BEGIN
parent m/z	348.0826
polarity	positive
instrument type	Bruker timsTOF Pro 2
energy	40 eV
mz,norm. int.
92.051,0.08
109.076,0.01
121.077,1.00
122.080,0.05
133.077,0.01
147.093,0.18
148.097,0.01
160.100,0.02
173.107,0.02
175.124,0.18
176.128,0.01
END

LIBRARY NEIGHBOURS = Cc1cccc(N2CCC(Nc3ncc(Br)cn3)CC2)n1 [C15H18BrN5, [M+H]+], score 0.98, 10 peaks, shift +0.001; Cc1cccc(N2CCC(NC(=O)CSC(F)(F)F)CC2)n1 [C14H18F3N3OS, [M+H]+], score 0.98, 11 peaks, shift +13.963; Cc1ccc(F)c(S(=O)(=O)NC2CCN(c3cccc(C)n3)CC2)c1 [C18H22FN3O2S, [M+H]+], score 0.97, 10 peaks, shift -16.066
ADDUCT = [M+H]+
FORMULA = C15H18BrN5
FRAGMENTS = 175.124 C11H15N2+, 147.093 C9H11N2+, 121.077 C7H9N2+, 92.051 C6H6N+
SMILES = Cc1ccc(N2CCC(Nc3ncc(Br)cn3)CC2)nc1
NAME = 5-bromo-N-[1-(5-methylpyridin-2-yl)piperidin-4-yl]pyrimidin-2-amine
